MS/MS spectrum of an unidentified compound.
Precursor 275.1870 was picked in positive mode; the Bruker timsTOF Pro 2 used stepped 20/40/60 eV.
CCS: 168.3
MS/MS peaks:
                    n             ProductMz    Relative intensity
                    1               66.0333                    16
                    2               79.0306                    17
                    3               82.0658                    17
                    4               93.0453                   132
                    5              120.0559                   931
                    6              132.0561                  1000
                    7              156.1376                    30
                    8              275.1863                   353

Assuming [M+H]+, subtracting the adduct gives 275.1870 - 1.0073 = 274.1797 Da for the neutral.
For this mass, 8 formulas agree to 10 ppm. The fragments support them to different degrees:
C15H22N4O +1.3 ppm, 100%
C12H23FN4O2 -2.8 ppm, 4%
C13H27N2O2P -4.7 ppm, 94%
C14H27ClN2O -5.4 ppm, 93%
C8H19FN10 +6.9 ppm, 10%
C15H22N4O explains the most fragment signal, so it is taken as the formula (+1.3 ppm, 7 rings plus double bonds).
Fragments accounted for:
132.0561 C7H6N3+, loss of C8H17NO
120.0559 C6H6N3+, loss of C9H17NO
Fragment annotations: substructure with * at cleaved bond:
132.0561 *Cc1cnc2cnccn12
120.0559 *c1cnc2cnccn12
Structure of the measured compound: ({imidazo[1,2-a]pyrazin-3-yl}methyl)({[(2R,3R)-2-(propan-2-yl)oxolan-3-yl]methyl})amine, C15H22N4O, CC(C)C1OCCC1CNCc1cnc2cnccn12.
